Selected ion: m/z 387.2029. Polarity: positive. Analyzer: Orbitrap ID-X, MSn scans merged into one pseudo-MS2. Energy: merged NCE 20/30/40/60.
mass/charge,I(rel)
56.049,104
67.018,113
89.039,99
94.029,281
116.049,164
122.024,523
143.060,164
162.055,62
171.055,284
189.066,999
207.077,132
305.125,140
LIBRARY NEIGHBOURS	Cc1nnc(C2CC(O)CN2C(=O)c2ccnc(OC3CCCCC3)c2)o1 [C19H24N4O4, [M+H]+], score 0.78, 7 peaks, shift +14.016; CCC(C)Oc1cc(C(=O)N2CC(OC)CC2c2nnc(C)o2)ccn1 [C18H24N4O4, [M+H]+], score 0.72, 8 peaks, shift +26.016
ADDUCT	[M+H]+
CANDIDATE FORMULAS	C20H26N4O4 (+0.6 ppm), C16H31FO9 (+1.1 ppm), C13H26N10O2S (-1.2 ppm), C21H27FN4S (+4.1 ppm); 39 CHNOPSFCl formulas within 5 ppm
FORMULA	C20H26N4O4
SMILES	CCc1nnc(C2CC(O)CN2C(=O)c2ccnc(OC3CCCCC3)c2)o1
